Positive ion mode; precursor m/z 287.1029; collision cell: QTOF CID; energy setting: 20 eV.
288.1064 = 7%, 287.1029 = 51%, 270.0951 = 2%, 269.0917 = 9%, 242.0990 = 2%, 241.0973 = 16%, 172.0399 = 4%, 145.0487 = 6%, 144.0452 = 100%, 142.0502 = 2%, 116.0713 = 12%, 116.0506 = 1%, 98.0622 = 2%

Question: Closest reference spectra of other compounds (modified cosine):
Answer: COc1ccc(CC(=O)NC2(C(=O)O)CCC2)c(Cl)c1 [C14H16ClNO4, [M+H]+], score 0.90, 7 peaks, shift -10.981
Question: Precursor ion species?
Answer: [M+H]+
Question: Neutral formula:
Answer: C15H14N2O4
Question: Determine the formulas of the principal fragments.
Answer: 269.0917 C15H13N2O3+; 241.0973 C14H13N2O2+; 172.0399 C10H6NO2+; 144.0452 C9H6NO+; 116.0713 C5H10NO2+
Question: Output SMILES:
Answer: O=C(O)C1CCN(C(=O)c2cc(-c3ccccc3)no2)C1
